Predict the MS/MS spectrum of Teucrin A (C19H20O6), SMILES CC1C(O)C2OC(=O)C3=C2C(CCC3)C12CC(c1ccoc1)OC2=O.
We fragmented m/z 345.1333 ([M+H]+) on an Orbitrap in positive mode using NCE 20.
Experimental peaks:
| m/z | rel. int. |
|---|---|
| 149.0597 | 6 |
| 225.1277 | 2 |
| 227.0706 | 3 |
| 235.1122 | 2 |
| 239.0702 | 16 |
| 253.1223 | 9 |
| 263.1069 | 3 |
| 271.1330 | 6 |
| 281.1174 | 48 |
| 299.1280 | 100 |
| 327.1228 | 63 |
| 345.1332 | 36 |
